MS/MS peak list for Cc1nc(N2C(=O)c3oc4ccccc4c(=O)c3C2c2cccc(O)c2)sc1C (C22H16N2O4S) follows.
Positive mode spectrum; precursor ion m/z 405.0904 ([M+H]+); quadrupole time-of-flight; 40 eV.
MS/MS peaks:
155.029 (100, C6H7N2OS+), 251.071 (59, C16H11O3+), 405.092 (37, C22H17N2O4S+), 377.097 (31, C21H17N2O3S+), 283.054 (26, C15H11N2O2S+), 311.049 (26, C16H11N2O3S+), 253.061 (20), 249.058 (19), 257.076 (16, C14H13N2OS+), 231.060 (8, C12H11N2OS+), 223.076 (8, C15H11O2+)
